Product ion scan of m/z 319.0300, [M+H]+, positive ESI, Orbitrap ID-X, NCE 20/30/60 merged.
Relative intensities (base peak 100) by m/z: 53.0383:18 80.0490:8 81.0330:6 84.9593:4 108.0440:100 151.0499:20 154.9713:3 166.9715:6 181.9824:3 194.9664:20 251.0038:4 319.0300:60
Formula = C15H11ClN2O2S
Smiles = CC(=NNC(=O)c1sc2ccccc2c1Cl)c1ccco1
